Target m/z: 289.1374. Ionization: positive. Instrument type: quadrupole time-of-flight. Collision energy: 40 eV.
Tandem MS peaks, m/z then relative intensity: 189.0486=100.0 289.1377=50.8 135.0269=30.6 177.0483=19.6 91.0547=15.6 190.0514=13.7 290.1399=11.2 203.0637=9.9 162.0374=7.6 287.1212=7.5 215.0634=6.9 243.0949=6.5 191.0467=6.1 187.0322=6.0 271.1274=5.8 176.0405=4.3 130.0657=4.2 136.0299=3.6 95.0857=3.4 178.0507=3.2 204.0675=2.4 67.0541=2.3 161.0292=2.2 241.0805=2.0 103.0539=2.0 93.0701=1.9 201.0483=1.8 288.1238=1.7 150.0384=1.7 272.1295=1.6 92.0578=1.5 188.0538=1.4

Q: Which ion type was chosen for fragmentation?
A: [M+H]+
Q: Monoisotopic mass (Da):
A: 288.1296
Q: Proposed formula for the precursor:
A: C16H21N2OS+
Q: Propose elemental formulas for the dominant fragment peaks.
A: 203.0637 C11H11N2S+, 189.0486 C10H9N2S+, 177.0483 C9H9N2S+, 162.0374 C9H8NS+, 91.0547 C7H7+
Q: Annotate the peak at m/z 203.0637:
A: C11H11N2S+
Q: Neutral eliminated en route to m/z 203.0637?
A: C5H10O
Q: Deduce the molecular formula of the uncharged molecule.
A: C16H20N2OS
Q: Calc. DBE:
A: 8
Q: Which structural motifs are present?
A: alcohol, aniline nitrogen, benzene ring, piperidine, thiazole
Q: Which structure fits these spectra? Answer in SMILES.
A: c1(-c2cnc(N3CCC(CCO)CC3)s2)ccccc1
